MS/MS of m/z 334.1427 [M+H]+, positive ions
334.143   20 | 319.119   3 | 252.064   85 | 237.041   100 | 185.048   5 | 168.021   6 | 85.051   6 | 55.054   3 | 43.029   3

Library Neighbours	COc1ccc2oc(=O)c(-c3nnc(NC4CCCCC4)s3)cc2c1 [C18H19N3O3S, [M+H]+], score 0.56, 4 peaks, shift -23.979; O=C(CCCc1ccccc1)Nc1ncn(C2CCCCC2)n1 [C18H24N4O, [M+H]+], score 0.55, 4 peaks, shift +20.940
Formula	C16H20ClN5O
Neutral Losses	CH3 (a methyl radical) to 319.119
Rdbe	9
Groups	methoxy; benzene ring; aryl chloride
Smiles	COc1ccc(Cl)cc1-c1nc(N)nc(NC2CCCCC2)n1
Instrument	Orbitrap ID-X
Collision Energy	45% (normalized)
